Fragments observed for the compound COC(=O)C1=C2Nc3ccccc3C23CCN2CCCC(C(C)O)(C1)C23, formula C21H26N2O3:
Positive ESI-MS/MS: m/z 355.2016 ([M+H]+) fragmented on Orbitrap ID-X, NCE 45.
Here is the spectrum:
strong (>30%): 323.1754 [C20H23N2O2+]
medium (5-30%): 96.0808 [C6H10N+] 110.0964 [C7H12N+] 136.1122 [C9H14N+] 140.1071 [C8H14NO+] 144.0808 [C10H10N+] 154.1227 [C9H16NO+] 168.0810 [C12H10N+] 208.1122 [C15H14N+] 251.1543 [C17H19N2+] 269.1650 [C17H21N2O+] 277.1700 [C19H21N2+] 279.1494 [C18H19N2O+] 279.1857 [C19H23N2+] 305.1649 [C20H21N2O+] 337.1908 [C21H25N2O2+] 355.2015 [C21H27N2O3+]
weak (<5%): 156.0808 [C11H10N+] 184.0758 [C12H10NO+] 196.0756 [C13H10NO+]
